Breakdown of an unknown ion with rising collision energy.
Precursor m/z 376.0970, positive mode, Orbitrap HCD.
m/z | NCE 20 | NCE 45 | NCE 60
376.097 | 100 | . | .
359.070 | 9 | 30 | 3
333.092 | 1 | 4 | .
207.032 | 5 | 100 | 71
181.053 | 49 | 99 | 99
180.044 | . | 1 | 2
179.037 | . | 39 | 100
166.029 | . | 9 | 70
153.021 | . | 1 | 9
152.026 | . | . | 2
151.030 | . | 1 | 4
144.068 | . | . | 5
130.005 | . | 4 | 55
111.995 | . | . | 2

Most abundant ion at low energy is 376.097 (C17H16ClFN5O2+); at high energy it is 179.037 (C9H8ClN2+).
{"adduct": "[M+H]+", "fragments": "359.070 C17H13ClFN4O2+; 207.032 C10H8ClN2O+; 181.053 C9H10ClN2+; 179.037 C9H8ClN2+", "formula": "C17H15ClFN5O2", "smiles": "NC(=O)Nc1cc(NC(=O)c2c(CC)nc3ccc(Cl)cn23)ccc1F"}
